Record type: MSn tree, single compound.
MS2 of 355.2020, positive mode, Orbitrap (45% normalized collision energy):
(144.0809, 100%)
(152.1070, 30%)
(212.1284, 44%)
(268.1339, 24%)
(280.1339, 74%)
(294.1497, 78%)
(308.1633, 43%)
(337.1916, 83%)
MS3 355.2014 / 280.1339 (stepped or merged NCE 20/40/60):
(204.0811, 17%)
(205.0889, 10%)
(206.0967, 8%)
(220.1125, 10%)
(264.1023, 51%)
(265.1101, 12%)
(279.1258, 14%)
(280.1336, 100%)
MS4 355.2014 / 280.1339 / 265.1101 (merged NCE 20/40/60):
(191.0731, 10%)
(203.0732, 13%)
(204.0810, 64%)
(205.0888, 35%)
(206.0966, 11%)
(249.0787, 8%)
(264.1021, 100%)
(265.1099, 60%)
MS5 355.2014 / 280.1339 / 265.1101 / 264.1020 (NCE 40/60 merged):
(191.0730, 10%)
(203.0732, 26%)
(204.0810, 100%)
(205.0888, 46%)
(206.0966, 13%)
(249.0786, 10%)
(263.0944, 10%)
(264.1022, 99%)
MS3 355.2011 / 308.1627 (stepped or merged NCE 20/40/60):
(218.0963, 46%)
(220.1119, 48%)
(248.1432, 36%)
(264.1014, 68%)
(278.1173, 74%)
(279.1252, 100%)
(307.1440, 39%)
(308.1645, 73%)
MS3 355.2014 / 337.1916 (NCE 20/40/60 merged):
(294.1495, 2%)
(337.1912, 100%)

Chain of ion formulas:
C21H27N2O3+, minus C3H9NO gives C18H18NO2+, minus CH3 gives C17H15NO2+, minus H gives C17H14NO2+
C21H27N2O3+, minus CH5NO gives C20H22NO2+
C21H27N2O3+, minus H2O gives C21H25N2O2+
Adduct: [M+H]+
Formula: C21H26N2O3
Class: Alkaloids and derivatives / Eburnan-type alkaloids
Smiles: CCC12CCCN3CCc4c(n(c5ccccc45)C(O)(C(=O)OC)C1)C32
Name: vincamine
